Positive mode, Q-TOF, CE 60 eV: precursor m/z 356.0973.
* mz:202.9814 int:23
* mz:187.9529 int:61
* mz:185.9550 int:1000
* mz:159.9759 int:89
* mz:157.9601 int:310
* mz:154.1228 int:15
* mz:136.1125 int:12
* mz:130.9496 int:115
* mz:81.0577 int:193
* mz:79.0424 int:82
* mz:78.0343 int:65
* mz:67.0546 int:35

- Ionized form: [M+H]+
- exact_mass_neutral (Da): 355.0895
- Deduce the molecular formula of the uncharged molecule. C15H22BrN3O2
- Main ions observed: 185.9550 C6H5BrNO+, 157.9601 C5H5BrN+, 81.0577 C5H7N+
- Proposed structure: Cn1cc(Br)cc1C(=O)NC1CCCC1N1CCC(O)C1
